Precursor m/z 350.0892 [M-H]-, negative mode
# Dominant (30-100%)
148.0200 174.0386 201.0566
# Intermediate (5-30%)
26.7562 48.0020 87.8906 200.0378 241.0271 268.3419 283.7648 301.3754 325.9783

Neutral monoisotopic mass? 351.0961
Which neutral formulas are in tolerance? C9H23ClFN5O2S2 (-0.3 ppm), C14H17ClF3N3O2 (+1.0 ppm), C12H22ClN5OS2 (+3.0 ppm); 92 CHNOPSFCl formulas within 10 ppm
Formula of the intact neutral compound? C14H17ClF3N3O2
Chemical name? N-[1-acetyl-6-(trifluoromethyl)piperidin-3-yl]-4-chloro-1-methyl-1H-pyrrole-2-carboxamide
Structure, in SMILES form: CC(=O)N1CC(NC(=O)c2cc(Cl)cn2C)CCC1C(F)(F)F
Which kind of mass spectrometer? Bruker timsTOF Pro 2
Which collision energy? 60 eV
Collision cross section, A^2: 198.5
